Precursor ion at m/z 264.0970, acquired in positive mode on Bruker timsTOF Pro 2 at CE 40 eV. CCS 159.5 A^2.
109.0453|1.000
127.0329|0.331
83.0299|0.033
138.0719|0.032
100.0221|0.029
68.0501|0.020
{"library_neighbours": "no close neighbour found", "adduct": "[M+H]+", "formula": "C13H14FN3S", "fragments": "138.0719 C8H9FN+; 127.0329 C5H7N2S+; 109.0453 C7H6F+", "smiles": "Fc1ccccc1CNCc1nnc(C2CC2)s1"}
